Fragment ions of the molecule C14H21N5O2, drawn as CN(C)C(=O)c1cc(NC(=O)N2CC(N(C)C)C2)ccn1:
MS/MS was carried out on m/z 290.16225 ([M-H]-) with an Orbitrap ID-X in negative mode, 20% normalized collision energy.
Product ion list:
moz: 41.99804 relInt: 0.036 / moz: 143.06088 relInt: 0.021 / moz: 219.08832 relInt: 0.100 / moz: 290.16229 relInt: 1.000
